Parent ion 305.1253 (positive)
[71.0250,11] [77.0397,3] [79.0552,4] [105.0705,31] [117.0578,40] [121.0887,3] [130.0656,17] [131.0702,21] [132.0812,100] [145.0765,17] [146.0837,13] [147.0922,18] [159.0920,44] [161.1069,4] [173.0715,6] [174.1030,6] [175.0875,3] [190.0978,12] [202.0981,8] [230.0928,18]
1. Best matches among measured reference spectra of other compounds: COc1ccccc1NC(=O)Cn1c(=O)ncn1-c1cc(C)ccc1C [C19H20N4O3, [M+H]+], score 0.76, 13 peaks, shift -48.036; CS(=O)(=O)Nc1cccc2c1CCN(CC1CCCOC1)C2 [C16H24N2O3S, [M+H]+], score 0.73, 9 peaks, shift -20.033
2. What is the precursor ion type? [M+H]+
3. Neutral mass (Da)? 304.1172
4. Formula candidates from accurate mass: C17H15F3N2 (-2.3 ppm), C12H21N2O5P (-2.6 ppm), C14H16N4O4 (+2.9 ppm); 41 CHNOPSFCl formulas within 10 ppm
5. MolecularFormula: C14H16N4O4
6. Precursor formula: C14H17N4O4+
7. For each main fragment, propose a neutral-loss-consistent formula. 230.0928 C12H12N3O2+, 202.0981 C11H12N3O+, 190.0978 C10H12N3O+, 174.1030 C10H12N3+, 105.0705 C8H9+
8. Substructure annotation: carboxylic acid; amide; benzene ring
9. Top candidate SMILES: Cc1ccc(C)c(-n2cnc(=O)n2CC(=O)NCC(=O)O)c1
10. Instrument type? Bruker timsTOF Pro 2
11. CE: 40 eV
12. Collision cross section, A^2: 177.1
